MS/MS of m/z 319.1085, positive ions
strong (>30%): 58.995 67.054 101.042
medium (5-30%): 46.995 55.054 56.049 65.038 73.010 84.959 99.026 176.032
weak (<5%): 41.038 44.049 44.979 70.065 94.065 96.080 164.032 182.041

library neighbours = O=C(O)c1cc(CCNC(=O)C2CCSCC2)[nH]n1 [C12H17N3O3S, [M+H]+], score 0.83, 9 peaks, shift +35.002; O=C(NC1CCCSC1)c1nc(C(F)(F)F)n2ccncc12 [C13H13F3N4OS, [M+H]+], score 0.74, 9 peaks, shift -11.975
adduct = [M+H]+
neutral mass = 318.1014
formula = C14H17F3N2OS
smiles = FC(F)(F)c1cc(OC2CN(C3CCSCC3)C2)ccn1
instrument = Orbitrap ID-X
collision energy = NCE 60
